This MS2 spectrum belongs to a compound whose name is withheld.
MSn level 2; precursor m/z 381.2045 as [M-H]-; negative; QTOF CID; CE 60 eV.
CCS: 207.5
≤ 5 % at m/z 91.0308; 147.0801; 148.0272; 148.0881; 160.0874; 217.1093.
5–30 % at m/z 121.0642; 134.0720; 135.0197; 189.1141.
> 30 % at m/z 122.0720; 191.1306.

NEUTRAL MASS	382.2117
PRECURSOR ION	C20H25N6O2-
FRAGMENTS	191.1306 C10H15N4-, 189.1141 C10H13N4-, 135.0197 C6H3N2O2-, 134.0720 C7H8N3-, 122.0720 C6H8N3-
FORMULA	C20H26N6O2
RDBE	11
GROUPS	amide; piperidine; pyrrolidine
SMILES	O=C(c1c[nH]c(C(=O)N2CCCC2)c1)N1CCCC(c2n[nH]c(C3CC3)n2)C1
